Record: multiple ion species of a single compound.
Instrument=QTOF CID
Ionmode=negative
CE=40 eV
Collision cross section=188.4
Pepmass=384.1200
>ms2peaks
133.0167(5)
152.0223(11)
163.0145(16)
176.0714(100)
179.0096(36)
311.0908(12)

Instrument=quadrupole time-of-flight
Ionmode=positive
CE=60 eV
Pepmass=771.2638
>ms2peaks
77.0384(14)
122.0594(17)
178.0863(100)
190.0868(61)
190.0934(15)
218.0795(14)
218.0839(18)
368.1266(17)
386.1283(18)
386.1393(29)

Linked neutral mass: 385.1273 from 384.1200 as [M-H]-; 385.1283 from 771.2638 as [2M+H]+
1. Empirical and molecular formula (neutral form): C19H19N3O6
2. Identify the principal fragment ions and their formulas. from the [M-H]- precursor, 179.0096 C7H3N2O4-, 176.0714 C10H10NO2-, 163.0145 C7H3N2O3-, 133.0167 C7H3NO2-
3. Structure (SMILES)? COc1ccc([N+](=O)[O-])cc1NC(=O)COc1cccc(N2CCCC2=O)c1
